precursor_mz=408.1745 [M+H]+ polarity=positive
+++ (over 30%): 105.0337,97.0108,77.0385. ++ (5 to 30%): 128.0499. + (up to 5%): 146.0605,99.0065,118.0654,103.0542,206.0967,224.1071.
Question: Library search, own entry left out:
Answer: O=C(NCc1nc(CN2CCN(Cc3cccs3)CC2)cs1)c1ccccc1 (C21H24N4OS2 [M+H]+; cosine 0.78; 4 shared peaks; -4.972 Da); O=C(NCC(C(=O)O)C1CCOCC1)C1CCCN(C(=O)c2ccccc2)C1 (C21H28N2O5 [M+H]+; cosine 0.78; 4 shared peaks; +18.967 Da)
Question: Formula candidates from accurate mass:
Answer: C23H25N3O2S (+1.2 ppm), C15H21N9O5 (+1.6 ppm), C13H26N7O6P (-2.4 ppm), C17H33ClF3NS2 (-5.6 ppm), C15H26FN5O5S (+8.2 ppm); 130 CHNOPSFCl formulas within 10 ppm
Question: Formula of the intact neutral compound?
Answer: C23H25N3O2S
Question: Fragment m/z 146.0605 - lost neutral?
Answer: C14H18N2OS
Question: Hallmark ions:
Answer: 105.0337 = benzoyl; 77.0385 = phenyl
Question: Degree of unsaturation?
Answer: 13
Question: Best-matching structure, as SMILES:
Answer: CC(c1cccc(NC(=O)c2ccccc2)c1)N(C)CC(=O)NCc1cccs1
Question: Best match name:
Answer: N-(3-{1-[methyl({[(thiophen-2-yl)methyl]carbamoyl}methyl)amino]ethyl}phenyl)benzamide
Question: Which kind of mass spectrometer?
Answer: Bruker timsTOF Pro 2
Question: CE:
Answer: 60 eV
Question: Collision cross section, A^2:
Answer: 193.8
